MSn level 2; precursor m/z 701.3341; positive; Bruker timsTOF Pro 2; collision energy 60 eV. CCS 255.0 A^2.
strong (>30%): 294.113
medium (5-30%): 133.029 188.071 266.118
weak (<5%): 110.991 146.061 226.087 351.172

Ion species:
[2M+H]+
From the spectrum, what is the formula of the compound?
C21H22N2O3
Precursor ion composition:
C42H45N4O6+
Putative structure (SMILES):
Cc1ccc2c(c1)N(C(=O)c1cccc(C(=O)NC3CC3)c1)CC(C)O2
What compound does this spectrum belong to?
N-cyclopropyl-3-(2,6-dimethyl-3,4-dihydro-2H-1,4-benzoxazine-4-carbonyl)benzamide
